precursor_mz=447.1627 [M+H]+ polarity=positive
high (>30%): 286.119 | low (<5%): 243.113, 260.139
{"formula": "C22H21F3N4O3", "precursor_ion": "C22H22F3N4O3+", "smiles": "CCOc1ccc(-c2ccc(=O)n(CCNC(=O)Nc3ccc(C(F)(F)F)cc3)n2)cc1", "instrument": "Orbitrap ID-X", "collision_energy": "NCE 15"}
